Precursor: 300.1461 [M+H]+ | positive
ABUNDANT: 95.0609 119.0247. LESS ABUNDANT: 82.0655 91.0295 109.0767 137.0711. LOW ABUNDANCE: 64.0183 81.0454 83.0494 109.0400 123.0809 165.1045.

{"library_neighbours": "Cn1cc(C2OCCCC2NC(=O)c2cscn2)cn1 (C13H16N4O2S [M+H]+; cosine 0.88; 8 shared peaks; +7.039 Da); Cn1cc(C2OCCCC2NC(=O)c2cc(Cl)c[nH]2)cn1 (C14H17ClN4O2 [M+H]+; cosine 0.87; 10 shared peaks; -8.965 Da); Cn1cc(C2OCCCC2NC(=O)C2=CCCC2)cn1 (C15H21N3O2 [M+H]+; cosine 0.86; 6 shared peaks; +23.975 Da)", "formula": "C15H17N5O2", "smiles": "Cn1cc(C2OCCCC2NC(=O)c2c[nH]c(C#N)c2)cn1", "instrument": "Bruker timsTOF Pro 2", "collision_energy": "60 eV", "ccs": "177.7"}
